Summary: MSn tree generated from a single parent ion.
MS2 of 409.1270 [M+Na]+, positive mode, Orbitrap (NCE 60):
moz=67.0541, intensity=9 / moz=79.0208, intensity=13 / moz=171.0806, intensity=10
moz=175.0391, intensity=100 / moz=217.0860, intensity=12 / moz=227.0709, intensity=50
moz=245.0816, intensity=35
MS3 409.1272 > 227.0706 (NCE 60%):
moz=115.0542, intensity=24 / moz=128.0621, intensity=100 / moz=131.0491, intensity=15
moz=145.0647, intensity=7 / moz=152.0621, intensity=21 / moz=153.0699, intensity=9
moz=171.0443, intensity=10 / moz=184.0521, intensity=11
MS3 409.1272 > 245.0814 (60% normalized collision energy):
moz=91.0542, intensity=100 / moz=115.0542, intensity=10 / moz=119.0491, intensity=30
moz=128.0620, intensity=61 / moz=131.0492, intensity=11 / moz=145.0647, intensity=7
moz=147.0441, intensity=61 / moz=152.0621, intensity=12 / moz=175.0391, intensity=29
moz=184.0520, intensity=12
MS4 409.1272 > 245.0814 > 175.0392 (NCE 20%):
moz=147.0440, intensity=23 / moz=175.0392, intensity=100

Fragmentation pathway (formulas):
C21H22NaO7+ -(C7H11NaO4)-> C14H11O3+
C21H22NaO7+ -(C7H9NaO3)-> C14H13O4+ -(C4H6O)-> C10H7O3+
Which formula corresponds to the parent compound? C21H22O7
Structural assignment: O1c2ccc3ccc(=O)oc3c2C(OC(=O)C(C)=CC)C(OC(C)=O)C1(C)C
State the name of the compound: Pteryxin
Reported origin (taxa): Peucedanum japonicum, Seseli gummiferum and others
